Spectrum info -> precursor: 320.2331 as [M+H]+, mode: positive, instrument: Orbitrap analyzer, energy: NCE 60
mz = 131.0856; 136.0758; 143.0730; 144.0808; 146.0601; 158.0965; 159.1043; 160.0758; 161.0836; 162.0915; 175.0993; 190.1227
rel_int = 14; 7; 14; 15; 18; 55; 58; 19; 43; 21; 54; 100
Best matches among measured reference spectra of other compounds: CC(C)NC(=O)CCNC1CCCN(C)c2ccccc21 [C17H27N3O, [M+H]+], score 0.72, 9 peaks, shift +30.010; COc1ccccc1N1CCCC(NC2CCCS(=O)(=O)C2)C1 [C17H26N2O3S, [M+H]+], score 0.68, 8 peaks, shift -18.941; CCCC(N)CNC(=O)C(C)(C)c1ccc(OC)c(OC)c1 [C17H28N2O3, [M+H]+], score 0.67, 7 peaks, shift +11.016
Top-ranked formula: C18H29N3O2
Formula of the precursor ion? C18H30N3O2+
Rings/DBs: 6
Suggested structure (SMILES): COc1c(N)ccc2c1CCCC(N1CCN(CCO)CC1)C2
